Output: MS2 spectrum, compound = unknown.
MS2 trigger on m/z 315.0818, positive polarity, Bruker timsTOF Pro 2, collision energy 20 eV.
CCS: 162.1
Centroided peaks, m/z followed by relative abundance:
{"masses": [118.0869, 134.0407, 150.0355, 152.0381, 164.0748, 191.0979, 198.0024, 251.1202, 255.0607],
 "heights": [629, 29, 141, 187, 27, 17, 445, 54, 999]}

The [M+H]+ assignment implies a neutral mass of 315.0818 - 1.0073 = 314.0745 Da.
Formula: C13H15FN2O4S, +2.8 ppm, RDBE 7 (one of 69 candidates at 10 ppm).
Reading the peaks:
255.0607 C11H12FN2O2S+, loss of C2H4O2
198.0024 C8H5FNO2S+, loss of C5H11NO2
152.0381 C4H10NO3S+, loss of C9H6FNO
118.0869 C5H12NO2+, loss of C8H4FNO2S
Fragment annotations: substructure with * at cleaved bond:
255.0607 *C(C)N(C)S(=O)(=O)c1c[nH]c2cccc(F)c12
198.0024 *S(=O)(=O)c1c[nH]c2cccc(F)c12
152.0381 *C(=O)C(C)N(C)S(*)(=O)=O
118.0869 *N(C)C(C)C(=O)OC
These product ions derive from COC(=O)C(C)N(C)S(=O)(=O)c1c[nH]c2cccc(F)c12, molecular formula C13H15FN2O4S.
